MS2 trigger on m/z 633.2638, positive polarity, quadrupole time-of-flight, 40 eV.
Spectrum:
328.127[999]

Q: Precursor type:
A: [2M+Na]+
Q: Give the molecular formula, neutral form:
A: C15H19N3O4
Q: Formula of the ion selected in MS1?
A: C30H38N6NaO8+
Q: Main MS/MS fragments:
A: 328.127 C15H19N3NaO4+
